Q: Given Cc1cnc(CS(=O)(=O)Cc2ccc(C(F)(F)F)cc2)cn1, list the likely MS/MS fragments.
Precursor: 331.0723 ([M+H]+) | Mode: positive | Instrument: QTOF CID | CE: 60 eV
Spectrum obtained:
{"mz_array": [108.0686, 107.0608, 175.0374, 109.0452, 68.9949, 80.0495, 159.0419, 83.0292, 82.0523, 82.0646, 81.0448],
 "intensity_array": [100, 71, 66, 58, 26, 18, 10, 7, 7, 4, 3]}
